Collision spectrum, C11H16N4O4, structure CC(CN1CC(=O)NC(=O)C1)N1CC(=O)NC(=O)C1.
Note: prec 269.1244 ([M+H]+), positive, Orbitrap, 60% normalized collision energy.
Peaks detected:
{"peak_list": [[42.0338, 110], [44.0494, 80], [56.0493, 23], [58.0650, 70], [70.0649, 1000], [98.0598, 37], [99.0915, 51], [127.0864, 36]]}
